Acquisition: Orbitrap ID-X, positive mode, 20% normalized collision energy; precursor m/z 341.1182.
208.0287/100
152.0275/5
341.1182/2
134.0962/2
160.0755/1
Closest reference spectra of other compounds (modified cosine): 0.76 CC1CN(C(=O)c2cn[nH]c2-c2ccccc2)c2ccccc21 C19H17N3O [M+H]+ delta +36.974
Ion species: [M+H]+
Formulas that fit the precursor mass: C16H16N6OS (+0.9 ppm), C13H17FN6O2S (-2.5 ppm), C11H20N2O10 (-2.6 ppm), C15H27Cl2O2P (-4.8 ppm); 43 CHNOPSFCl formulas within 5 ppm
MolecularFormula: C16H16N6OS
Top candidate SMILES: Cn1nnc2c(SCC(=O)N3CCCc4ccccc43)ncnc21
